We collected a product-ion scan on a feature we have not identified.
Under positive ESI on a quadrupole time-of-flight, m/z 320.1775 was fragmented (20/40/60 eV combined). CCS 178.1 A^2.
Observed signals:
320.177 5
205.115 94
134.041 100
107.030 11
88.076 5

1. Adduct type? [M+H]+
2. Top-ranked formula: C17H22FN3O2
3. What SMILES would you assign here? CC(C)C(NCc1cc(C#N)ccc1F)C(=O)N1CCOCC1
